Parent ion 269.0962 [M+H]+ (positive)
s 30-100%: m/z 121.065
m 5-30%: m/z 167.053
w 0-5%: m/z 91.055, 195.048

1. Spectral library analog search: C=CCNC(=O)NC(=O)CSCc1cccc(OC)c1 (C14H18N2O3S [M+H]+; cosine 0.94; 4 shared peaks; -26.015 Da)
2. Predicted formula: C12H16N2O3S
3. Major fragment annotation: 195.048 C10H11O2S+; 167.053 C9H11OS+; 121.065 C8H9O+
4. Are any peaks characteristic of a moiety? 91.055 = benzyl/tropylium
5. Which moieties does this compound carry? amide; imide; methoxy; urea; thioether; benzene ring
6. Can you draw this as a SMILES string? CNC(=O)NC(=O)CSCc1cccc(OC)c1
7. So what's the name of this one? 1-(2-{[(3-methoxyphenyl)methyl]sulfanyl}acetyl)-3-methylurea
8. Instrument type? Bruker timsTOF Pro 2
9. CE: 20 eV
10. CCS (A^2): 151.0
